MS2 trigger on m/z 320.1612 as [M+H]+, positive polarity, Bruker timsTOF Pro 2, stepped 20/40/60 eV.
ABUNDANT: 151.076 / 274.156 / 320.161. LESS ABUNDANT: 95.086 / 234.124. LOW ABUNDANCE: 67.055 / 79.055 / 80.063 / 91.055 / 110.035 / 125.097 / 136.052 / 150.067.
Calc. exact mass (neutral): 319.1532. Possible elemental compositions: C16H21N3O4 (+2.2 ppm), C10H22N7O3P (+5.5 ppm), C15H24F2NO2P (+8.3 ppm), C13H22F5NO2 (-9.9 ppm); 31 CHNOPSFCl formulas within 10 ppm. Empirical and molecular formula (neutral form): C16H21N3O4. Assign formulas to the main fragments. 274.156 C15H20N3O2+; 234.124 C12H16N3O2+; 151.076 C9H11O2+. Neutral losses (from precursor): CH2O2 (formic acid (or H2O + CO)) to 274.156. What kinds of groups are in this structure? carboxylic acid, amide, furan, pyrazole. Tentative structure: c1(NC(=O)c2cc(CC)c(CC)o2)cnn(C(C)(C)C(=O)O)c1.
